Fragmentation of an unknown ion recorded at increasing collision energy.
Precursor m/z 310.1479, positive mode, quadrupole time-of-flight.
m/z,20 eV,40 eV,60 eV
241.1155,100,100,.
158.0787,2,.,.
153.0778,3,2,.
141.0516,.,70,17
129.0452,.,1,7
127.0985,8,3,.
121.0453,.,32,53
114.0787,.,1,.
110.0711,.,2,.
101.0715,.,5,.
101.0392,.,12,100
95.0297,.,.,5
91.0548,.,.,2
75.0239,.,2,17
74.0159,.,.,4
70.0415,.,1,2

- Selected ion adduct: [M+H]+
- Determine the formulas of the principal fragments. 241.1155 C12H15F2N2O+; 141.0516 C8H7F2+; 121.0453 C8H6F+
- Elemental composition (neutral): C14H17F2N5O
- What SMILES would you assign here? CC(Cn1cncn1)NC(=O)NCCc1cc(F)ccc1F
